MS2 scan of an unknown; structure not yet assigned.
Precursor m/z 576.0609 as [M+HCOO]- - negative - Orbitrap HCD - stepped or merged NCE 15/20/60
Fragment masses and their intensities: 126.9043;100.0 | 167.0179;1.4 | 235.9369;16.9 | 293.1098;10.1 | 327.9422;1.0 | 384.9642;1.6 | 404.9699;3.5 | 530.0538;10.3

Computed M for [M+HCOO]-: 576.0609 - 44.9982 = 531.0627
The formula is C21H21F3IN3O2 (-0.7 ppm, RDBE 11).
Sub-formulas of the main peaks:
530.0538 C21H20F3IN3O2-, loss of formic acid from the adduct (CH2O2)
235.9369 C6H4FIN-, loss of C16H18F2N2O4
Fragment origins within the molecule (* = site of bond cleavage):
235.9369 *Nc1ccc(I)cc1F
The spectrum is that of Cobimetinib, C21H21F3IN3O2, SMILES O=C(c1ccc(F)c(F)c1Nc1ccc(I)cc1F)N1CC(O)(C2CCCCN2)C1.
Based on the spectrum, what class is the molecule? Benzenoids > Benzene and substituted derivatives > Benzoic acids and derivatives
